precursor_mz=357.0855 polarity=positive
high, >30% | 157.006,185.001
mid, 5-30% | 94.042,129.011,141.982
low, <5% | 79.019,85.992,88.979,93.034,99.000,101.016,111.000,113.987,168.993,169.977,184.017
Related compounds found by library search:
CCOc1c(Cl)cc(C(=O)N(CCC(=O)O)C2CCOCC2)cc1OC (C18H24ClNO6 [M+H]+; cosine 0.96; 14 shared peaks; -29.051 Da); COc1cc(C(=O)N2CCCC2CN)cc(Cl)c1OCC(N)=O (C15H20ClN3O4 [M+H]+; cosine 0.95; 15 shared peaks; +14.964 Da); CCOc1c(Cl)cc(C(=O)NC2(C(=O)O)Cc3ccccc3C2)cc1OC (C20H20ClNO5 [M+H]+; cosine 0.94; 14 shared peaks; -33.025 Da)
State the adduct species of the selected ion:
[M+H]+
What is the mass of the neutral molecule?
356.0775
Empirical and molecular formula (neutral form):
C15H17ClN2O6
Identify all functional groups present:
carboxylic acid, amide, methoxy, benzene ring, pyrrolidine, aryl chloride
Elucidated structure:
COc1cc(C(=O)N2CCCC2C(=O)O)cc(Cl)c1OCC(N)=O
Instrument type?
Bruker timsTOF Pro 2
Which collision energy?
60 eV
Collision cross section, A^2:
172.5
